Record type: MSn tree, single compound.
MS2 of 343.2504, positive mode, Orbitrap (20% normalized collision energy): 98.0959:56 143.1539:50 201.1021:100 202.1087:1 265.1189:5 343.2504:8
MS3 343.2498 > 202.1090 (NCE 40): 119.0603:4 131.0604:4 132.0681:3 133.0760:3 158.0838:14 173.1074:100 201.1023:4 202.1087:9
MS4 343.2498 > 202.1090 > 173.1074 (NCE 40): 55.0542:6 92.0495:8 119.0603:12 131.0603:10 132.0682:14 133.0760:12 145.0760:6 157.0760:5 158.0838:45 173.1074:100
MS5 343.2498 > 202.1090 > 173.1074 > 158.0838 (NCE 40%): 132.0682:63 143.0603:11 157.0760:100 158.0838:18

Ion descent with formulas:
C20H31N4O+ -(C8H17N2)-> C12H14N2O+ -(CHO)-> C11H13N2+ -(CH3)-> C10H10N2+
How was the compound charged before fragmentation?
[M+H]+
Formula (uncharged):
C20H30N4O
Write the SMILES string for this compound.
CN(C)CC1CCN(C(=O)C(C)(C)Cc2nc3ccccc3[nH]2)CC1
